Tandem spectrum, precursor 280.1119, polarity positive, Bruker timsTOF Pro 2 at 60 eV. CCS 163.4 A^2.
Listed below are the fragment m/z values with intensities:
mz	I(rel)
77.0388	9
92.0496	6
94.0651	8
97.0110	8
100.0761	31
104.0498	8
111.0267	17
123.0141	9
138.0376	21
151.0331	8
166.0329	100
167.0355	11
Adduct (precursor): [M+H]+. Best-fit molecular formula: C13H17N3O2S. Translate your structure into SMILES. Cc1sc2nc(CN3CCOCC3)[nH]c(=O)c2c1C.
